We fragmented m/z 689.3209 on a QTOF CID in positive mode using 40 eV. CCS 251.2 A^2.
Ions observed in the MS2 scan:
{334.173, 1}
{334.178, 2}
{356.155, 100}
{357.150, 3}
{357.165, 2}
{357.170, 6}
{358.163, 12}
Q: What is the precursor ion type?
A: [2M+Na]+
Q: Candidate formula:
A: C18H21F2N3O
